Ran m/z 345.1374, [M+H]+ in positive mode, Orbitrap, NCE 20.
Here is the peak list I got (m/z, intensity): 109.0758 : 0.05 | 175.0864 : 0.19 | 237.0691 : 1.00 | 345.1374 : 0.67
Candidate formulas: C17H20N4O2S (-1.7 ppm), C16H24O6S (+2.2 ppm), C10H23ClFN6O2P (+2.5 ppm); 33 CHNOPSFCl formulas within 5 ppm. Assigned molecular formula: C17H20N4O2S. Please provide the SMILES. Cc1cccnc1NC(=O)CC1CSc2nc(C(C)C)cc(=O)n21.
